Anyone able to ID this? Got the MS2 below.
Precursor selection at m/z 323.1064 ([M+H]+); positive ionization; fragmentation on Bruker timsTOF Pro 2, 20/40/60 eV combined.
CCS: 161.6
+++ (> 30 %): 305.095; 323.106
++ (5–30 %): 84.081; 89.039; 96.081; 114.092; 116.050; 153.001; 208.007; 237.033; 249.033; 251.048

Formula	C15H18N2O4S
Groups	alcohol, sulfonamide, benzene ring, piperidine
Smiles	C1C(CO)CCCN1S(=O)(=O)c1ccccc1-c1ccno1
